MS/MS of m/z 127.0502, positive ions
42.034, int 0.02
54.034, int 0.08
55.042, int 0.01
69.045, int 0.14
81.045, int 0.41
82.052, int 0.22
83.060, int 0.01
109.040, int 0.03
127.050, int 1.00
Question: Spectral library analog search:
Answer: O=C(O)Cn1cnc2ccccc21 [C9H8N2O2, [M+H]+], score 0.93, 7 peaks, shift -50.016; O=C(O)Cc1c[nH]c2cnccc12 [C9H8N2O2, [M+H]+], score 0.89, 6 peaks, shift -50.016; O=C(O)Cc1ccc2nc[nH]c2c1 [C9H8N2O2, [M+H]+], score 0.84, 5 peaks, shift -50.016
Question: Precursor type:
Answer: [M+H]+
Question: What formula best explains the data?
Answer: C5H6N2O2
Question: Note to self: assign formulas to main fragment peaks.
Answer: 82.052 C4H6N2+, 81.045 C4H5N2+, 69.045 C3H5N2+
Question: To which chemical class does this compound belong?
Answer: Organic acids and derivatives > Carboxylic acids and derivatives > Amino acids, peptides, and analogues
Question: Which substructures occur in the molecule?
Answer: carboxylic acid, imidazole
Question: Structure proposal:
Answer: O=C(O)Cn1ccnc1
Question: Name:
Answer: 1-Imidazoleacetic acid
Question: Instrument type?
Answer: Orbitrap ID-X
Question: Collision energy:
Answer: NCE 20/60 merged
